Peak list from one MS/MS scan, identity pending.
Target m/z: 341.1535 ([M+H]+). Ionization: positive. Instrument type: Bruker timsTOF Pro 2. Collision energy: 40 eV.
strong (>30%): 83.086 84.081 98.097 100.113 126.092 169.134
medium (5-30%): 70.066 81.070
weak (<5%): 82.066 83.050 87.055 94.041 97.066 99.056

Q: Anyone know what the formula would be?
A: C16H24N2O4S
Q: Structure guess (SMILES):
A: CC1CCCN(C(=O)NCCOc2ccc(S(C)(=O)=O)cc2)C1
